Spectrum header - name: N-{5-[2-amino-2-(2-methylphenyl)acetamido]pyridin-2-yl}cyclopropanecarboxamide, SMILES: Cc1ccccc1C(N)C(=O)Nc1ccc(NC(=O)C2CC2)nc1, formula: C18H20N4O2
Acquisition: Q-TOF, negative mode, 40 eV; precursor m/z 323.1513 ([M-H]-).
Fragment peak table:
mz,intensity,formula
202.0623,100,C10H8N3O2-
176.0832,74,C9H10N3O-
134.0362,30,C6H4N3O-
107.0489,13,
108.0567,4,C5H6N3-
204.0775,3,C10H10N3O2-
160.0153,3,C7H2N3O2-
323.1534,2,C18H19N4O2-
106.0412,2,C5H4N3-
